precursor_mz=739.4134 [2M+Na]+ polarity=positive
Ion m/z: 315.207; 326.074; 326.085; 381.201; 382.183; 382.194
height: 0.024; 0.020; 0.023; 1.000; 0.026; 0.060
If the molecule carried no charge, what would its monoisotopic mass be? 358.2117
Deduce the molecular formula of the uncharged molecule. C18H26N6O2
Instrument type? Bruker timsTOF Pro 2
Energy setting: 40 eV
Collision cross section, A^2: 288.1
